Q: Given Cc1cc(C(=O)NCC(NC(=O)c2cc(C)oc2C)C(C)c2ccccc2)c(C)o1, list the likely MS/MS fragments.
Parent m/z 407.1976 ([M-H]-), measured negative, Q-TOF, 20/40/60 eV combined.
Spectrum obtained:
       m/z  Abundance
---------------------
    95.050          2
   138.056         73
   268.134         47
   301.119          5
   407.197        100
